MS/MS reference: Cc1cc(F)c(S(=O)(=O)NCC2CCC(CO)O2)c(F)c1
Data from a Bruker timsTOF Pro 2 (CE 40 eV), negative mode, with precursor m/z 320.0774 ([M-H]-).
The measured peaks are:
Major (>30%): [107.031 [C7H4F-]; 124.056; 127.036 [C7H5F2-]]
Moderate (5-30%): [92.049 [C6H6N-]; 109.046 [C7H6F-]; 121.033; 127.044; 138.038; 176.052; 192.084]
